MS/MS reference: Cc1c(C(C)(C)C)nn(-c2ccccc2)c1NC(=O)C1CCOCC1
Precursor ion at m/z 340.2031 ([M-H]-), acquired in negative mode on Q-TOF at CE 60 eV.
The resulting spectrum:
92.0501 18
111.0447 2
117.0455 3
141.0441 2
200.1197 5
212.1201 34
228.1516 7
238.0994 4
274.1358 4
276.1504 4
290.1677 3
306.1604 3
324.1712 100
